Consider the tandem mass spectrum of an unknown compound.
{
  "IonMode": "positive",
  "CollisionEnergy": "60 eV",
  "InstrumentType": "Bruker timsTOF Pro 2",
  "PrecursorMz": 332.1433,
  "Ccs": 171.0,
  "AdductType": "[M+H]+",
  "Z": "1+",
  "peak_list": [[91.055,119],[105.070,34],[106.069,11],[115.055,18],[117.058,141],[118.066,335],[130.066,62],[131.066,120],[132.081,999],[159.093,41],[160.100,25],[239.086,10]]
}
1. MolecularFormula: C17H21N3O2S
2. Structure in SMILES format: CS(=O)(=O)N1CCN(CCc2ccccn2)Cc2ccccc21
